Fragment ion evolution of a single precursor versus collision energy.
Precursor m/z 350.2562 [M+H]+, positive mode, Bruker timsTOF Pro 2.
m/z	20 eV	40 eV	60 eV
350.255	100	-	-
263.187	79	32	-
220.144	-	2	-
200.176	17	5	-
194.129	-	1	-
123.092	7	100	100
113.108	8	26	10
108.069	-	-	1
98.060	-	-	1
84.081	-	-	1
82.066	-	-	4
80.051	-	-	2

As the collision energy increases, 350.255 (C18H32N5O2+) gives way to 123.092 (C7H11N2+) as the dominant ion.
{"formula": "C18H31N5O2", "smiles": "Cc1n[nH]c(C)c1C(C)C(=O)N1CCN(C(C)C(=O)NC(C)C)CC1"}
